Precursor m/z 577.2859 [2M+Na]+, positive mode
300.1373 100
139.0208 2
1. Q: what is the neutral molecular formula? C16H20FNO2
2. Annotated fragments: 300.1373 C16H20FNNaO2+
3. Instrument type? Bruker timsTOF Pro 2
4. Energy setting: 40 eV
5. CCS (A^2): 248.6
